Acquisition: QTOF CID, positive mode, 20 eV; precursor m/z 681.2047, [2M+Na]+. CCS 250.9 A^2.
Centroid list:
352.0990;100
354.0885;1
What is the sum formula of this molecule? C18H19NO3S. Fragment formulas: 352.0990 C18H19NNaO3S+.
